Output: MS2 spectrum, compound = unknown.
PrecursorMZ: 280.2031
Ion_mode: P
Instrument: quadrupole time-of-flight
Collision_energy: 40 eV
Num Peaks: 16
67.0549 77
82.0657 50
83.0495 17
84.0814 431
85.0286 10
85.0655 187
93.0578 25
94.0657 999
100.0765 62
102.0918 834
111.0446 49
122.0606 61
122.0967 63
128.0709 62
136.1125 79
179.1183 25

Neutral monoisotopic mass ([M+H]+): 280.2031 - 1.0073 = 279.1958 Da
Entry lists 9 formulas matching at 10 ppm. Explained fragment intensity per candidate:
C12H26FN3O3 0.0 ppm, 50%
C13H30NO3P -1.8 ppm, 50%
C15H25N3O2 +4.1 ppm, 100%
C12H29N3O2S -8.0 ppm, 50%
C8H22FN9O +9.6 ppm, 59%
Preferred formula C15H25N3O2 -- +4.1 ppm, RDBE 5, strongest fragment support.
Fragment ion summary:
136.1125 C9H14N+, loss of C6H12N2O2
102.0918 C5H12NO+, loss of C10H14N2O
94.0657 C6H8N+, loss of C9H18N2O2
85.0655 C5H9O+, loss of C10H17N3O
84.0814 C5H10N+, loss of C10H16N2O2
Portions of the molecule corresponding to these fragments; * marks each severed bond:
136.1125 *C(C)CCc1cccn1C
102.0918 *N1CCCC1CO
94.0657 *Cc1cccn1C
85.0655 *CCCC(*)CO
These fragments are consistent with 2-(hydroxymethyl)-N-[4-(1-methyl-1H-pyrrol-2-yl)butan-2-yl]pyrrolidine-1-carboxamide, C15H25N3O2 (CC(CCc1cccn1C)NC(=O)N1CCCC1CO).
